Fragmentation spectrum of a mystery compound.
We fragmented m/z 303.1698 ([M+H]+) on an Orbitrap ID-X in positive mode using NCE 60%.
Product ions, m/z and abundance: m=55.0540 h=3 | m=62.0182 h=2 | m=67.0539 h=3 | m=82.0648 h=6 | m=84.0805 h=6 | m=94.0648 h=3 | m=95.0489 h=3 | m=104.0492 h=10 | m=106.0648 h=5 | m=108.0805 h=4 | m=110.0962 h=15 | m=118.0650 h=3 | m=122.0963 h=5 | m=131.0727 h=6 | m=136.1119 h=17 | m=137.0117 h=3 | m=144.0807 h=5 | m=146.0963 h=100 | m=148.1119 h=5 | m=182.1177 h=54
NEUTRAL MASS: 302.1630
PRECURSOR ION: C17H23N2O3+
FRAGMENTS: 182.1177 C10H16NO2+; 146.0963 C10H12N+; 136.1119 C9H14N+; 131.0727 C9H9N+; 110.0962 C7H12N+; 104.0492 C7H6N+; 84.0805 C5H10N+; 82.0648 C5H8N+
DIAGNOSTIC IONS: 84.0805 = tetrahydropyridinium (piperidine type)
FORMULA: C17H22N2O3
RDBE: 8
GROUPS: carboxylic acid, lactam, tertiary amine, benzene ring, piperidine
SMILES: O=C(O)C1CCCN(C2CCCN(c3ccccc3)C2=O)C1
